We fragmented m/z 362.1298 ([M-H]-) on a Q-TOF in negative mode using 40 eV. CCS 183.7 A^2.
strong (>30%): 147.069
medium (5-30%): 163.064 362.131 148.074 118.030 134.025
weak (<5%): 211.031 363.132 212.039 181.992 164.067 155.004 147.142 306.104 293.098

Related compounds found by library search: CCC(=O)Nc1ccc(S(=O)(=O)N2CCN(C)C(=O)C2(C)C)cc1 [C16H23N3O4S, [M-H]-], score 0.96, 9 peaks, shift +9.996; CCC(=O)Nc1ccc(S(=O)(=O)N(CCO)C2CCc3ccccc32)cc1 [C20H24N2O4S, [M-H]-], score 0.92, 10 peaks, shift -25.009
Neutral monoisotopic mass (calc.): 363.1365
Which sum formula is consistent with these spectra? C16H21N5O3S
Fragmentation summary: 212.039 C9H10NO3S-; 118.030 C7H4NO-
Structural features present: amide; sulfonamide; benzene ring; piperidine
Canonical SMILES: CCC(=O)Nc1ccc(S(=O)(=O)N2CCCC(n3cncn3)C2)cc1
